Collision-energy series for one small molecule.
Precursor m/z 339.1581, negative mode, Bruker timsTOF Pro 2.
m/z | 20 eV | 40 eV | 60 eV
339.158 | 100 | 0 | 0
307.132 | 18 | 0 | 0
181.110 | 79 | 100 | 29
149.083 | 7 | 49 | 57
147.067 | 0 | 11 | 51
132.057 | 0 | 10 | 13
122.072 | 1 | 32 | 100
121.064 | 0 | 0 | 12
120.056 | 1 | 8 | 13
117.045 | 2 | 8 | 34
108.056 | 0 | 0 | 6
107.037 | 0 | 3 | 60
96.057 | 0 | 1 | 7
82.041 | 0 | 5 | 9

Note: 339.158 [C17H19N6O2-] is the top peak at low CE, replaced by 122.072 [C6H8N3-] once the energy is high.
Which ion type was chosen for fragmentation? [M-H]-
Predicted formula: C17H20N6O2
Any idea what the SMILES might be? COC1CC(c2nc(C)n[nH]2)N(C(=O)Cn2ncc3ccccc32)C1
Compound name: 2-(1H-indazol-1-yl)-1-[(2S,4R)-4-methoxy-2-(3-methyl-1H-1,2,4-triazol-5-yl)pyrrolidin-1-yl]ethan-1-one
